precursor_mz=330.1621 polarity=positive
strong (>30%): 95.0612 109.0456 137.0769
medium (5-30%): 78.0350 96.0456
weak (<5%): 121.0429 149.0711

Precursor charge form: [M+H]+
Calc. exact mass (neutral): 329.1540
Which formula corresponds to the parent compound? C18H20FN3O2
Identify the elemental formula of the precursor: C18H21FN3O2+
Major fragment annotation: 137.0769 C9H10F+, 109.0456 C7H6F+
Q: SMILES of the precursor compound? CC(C)(C(=O)NCCC(=O)Nc1ccncc1)c1ccc(F)cc1
Which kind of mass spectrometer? Bruker timsTOF Pro 2
Energy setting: 60 eV
Collision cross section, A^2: 179.8
